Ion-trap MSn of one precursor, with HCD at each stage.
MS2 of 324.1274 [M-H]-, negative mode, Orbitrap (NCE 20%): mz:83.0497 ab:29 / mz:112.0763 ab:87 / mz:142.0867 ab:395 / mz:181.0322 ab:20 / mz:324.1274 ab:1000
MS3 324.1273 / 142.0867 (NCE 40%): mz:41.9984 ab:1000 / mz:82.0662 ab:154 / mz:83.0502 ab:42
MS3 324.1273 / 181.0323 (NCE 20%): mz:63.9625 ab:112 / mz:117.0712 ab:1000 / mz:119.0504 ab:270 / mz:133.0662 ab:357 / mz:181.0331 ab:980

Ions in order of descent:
C16H22NO4S-, minus C9H10O2S gives C7H12NO2-
C16H22NO4S-, minus C7H13NO2 gives C9H9O2S-
{"formula": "C16H23NO4S", "smiles": "O=S(C)(=O)c1cc(CNC(=O)C2(C(C)C)COC2)ccc1C"}
